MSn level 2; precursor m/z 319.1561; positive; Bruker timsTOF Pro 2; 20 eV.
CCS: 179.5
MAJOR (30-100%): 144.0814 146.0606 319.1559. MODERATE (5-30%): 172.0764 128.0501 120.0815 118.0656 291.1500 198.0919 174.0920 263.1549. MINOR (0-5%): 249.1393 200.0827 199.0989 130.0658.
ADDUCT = [M+H]+
FORMULA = C19H18N4O
NAME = 1-(2,3-dihydro-1H-indol-1-yl)-2-(5-methyl-1-phenyl-1H-1,2,3-triazol-4-yl)ethan-1-one
SMILES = N1(C(=O)Cc2nnn(-c3ccccc3)c2C)CCc2ccccc21
